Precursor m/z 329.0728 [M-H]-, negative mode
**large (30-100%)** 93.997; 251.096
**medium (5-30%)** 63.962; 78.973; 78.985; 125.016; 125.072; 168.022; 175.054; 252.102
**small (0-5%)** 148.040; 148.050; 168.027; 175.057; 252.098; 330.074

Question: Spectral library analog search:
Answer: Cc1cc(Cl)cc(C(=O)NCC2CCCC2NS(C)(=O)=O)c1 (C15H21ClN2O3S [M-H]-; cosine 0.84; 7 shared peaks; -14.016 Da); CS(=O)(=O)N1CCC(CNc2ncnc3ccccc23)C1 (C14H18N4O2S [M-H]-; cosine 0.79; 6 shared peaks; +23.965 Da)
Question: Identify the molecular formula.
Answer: C14H19ClN2O3S
Question: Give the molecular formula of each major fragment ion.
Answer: 251.096 C13H16ClN2O-, 168.022 C8H7ClNO-, 125.072 C6H9N2O-, 125.016 C7H6Cl-, 93.997 CH4NO2S-, 78.985 CH3O2S-, 78.973 HNO2S-, 63.962 O2S-
Question: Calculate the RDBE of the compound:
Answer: 6
Question: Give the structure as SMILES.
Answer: Cc1ccc(C(=O)NCC2CCN(S(C)(=O)=O)C2)cc1Cl
Question: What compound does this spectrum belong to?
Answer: 3-chloro-N-[(1-methanesulfonylpyrrolidin-3-yl)methyl]-4-methylbenzamide
Question: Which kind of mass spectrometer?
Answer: Bruker timsTOF Pro 2
Question: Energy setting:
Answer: 40 eV
Question: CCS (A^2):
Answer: 175.7
